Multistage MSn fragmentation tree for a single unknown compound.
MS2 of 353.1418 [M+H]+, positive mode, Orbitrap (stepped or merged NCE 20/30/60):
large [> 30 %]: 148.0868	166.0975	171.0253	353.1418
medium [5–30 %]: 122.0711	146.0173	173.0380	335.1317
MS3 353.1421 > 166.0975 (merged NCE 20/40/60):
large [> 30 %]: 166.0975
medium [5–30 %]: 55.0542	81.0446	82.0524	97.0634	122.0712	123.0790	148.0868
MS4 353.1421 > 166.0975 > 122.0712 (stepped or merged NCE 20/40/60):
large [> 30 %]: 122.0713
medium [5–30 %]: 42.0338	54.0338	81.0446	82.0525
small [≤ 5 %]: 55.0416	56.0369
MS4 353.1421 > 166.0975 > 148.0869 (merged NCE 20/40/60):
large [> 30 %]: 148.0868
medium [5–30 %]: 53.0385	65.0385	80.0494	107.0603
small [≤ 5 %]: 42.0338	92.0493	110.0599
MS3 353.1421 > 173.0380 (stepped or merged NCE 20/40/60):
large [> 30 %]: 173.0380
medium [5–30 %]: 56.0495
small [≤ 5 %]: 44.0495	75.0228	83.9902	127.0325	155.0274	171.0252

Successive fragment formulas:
C16H19F2N4O3+ -(C8H7F2NO2)-> C8H12N3O+ -(C2H4O)-> C6H8N3+
C16H19F2N4O3+ -(C8H7F2NO2)-> C8H12N3O+ -(H2O)-> C8H10N3+
What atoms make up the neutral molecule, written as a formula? C16H18F2N4O3
Give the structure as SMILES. COc1ccc(F)c(C(=O)NCC2CCC(c3n[nH]c(C)n3)O2)c1F
Identify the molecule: 2,6-difluoro-3-methoxy-N-{[(2R,5S)-5-(3-methyl-1H-1,2,4-triazol-5-yl)oxolan-2-yl]methyl}benzamide
